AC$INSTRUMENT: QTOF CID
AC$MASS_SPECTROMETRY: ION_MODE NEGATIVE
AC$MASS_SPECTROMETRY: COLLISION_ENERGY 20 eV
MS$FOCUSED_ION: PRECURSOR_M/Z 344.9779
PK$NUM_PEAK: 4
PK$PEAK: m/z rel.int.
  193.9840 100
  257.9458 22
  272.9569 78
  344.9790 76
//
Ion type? [M-H]-. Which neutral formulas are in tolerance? C12H11ClN2O4S2 (+0.9 ppm), C8H14Cl2F2O6S (-1.3 ppm), C11H9ClFN4O2PS (-1.3 ppm), C13H6F4N2OS2 (-1.7 ppm), C7H12Cl2F3N2O4P (-3.5 ppm); 133 CHNOPSFCl formulas within 10 ppm. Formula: C12H11ClN2O4S2. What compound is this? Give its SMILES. CC(NS(=O)(=O)c1csc(-c2ccc(Cl)cc2)n1)C(=O)O.
